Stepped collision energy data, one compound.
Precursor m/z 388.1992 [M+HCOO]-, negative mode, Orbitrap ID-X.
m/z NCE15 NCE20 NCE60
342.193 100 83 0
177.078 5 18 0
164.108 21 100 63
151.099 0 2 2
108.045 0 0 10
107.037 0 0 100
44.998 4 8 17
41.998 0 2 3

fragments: 342.193 C18H24N5O2-; 177.078 C8H9N4O-; 164.108 C10H14NO-
formula: C18H25N5O2
smiles: Cc1nc2n(n1)CC(NC(=O)Nc1cccc(OCC(C)C)c1)CC2
